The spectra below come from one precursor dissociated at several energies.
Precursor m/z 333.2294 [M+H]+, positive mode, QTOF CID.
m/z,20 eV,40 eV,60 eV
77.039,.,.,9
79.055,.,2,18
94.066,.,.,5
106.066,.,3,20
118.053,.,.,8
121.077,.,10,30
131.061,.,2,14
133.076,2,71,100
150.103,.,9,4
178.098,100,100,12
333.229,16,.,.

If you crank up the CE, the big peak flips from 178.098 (C9H12N3O+) to 133.076 (C8H9N2+).
1. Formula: C18H28N4O2
2. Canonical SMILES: CC(C)CC1(C(=O)NC2CCCc3cn(CC(N)=O)nc32)CCC1
